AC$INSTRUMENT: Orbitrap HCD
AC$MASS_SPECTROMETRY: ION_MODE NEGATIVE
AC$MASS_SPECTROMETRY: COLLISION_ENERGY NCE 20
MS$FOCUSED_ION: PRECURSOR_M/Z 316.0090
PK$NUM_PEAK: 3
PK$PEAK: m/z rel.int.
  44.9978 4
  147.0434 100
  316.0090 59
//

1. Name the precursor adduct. [M-H]-
2. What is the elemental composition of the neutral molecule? C14H12BrN3O
3. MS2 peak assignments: 147.0434 C7H5N3O-
4. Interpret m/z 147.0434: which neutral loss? C7H6Br
5. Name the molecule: N-(4-bromobenzyl)-N-[3-(2-furyl)-1H-pyrazol-5-yl]amine
6. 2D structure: Brc1ccc(CNc2cc(-c3ccco3)[nH]n2)cc1
